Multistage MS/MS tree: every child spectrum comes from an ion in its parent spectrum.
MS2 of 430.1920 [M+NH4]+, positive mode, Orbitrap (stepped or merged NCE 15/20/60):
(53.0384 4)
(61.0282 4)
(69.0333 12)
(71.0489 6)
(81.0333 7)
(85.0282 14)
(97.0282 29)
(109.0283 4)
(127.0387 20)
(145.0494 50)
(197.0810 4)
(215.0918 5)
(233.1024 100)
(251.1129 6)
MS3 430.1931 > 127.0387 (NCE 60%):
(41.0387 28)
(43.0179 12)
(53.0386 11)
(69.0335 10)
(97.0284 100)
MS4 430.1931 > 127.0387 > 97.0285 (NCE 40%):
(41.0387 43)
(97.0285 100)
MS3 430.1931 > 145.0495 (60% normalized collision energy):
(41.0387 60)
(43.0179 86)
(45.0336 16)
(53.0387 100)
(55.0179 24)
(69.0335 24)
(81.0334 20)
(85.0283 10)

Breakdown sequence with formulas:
C16H32NO12+ -(C10H25NO9)-> C6H7O3+ -(CH2O)-> C5H5O2+
C16H32NO12+ -(C10H23NO8)-> C6H9O4+
{"formula": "C16H28O12", "class": "Organooxygen compounds / Carbohydrates and carbohydrate conjugates", "smiles": "CC(C)C(=O)OC1C(O)C(CO)OC(OC2OC(CO)C(O)C(O)C2O)C1O"}
